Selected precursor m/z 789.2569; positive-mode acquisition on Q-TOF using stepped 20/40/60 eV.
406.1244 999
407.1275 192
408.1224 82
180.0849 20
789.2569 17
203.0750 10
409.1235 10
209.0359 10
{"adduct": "[2M+Na]+", "formula": "C17H25N3O3S2", "groups": "sulfone, thiazole", "smiles": "CC(C)(C)c1nc(CS(=O)(=O)Cc2csc(C3CCCCC3)n2)no1"}
